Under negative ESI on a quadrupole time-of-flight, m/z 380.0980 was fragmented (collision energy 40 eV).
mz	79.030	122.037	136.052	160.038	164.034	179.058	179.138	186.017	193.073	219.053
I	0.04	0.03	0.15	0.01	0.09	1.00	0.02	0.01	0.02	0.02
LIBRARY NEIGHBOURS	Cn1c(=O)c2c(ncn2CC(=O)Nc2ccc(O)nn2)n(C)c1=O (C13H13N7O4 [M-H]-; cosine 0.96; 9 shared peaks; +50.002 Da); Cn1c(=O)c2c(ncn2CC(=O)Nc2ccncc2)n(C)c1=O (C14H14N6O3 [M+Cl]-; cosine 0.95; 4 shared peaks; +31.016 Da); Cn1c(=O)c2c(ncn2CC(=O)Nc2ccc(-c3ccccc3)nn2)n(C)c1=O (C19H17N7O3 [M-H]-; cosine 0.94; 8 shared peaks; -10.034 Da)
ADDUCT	[M-H]-
CANDIDATE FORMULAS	C11H20FN7O3S2 (-0.1 ppm), C16H14F3N5O3 (+1.1 ppm), C11H24ClNO11 (+3.9 ppm); 130 CHNOPSFCl formulas within 10 ppm
FORMULA	C16H14F3N5O3
SMILES	Cn1c(=O)c2c(ncn2CC(=O)Nc2ccc(C(F)(F)F)cc2)n(C)c1=O
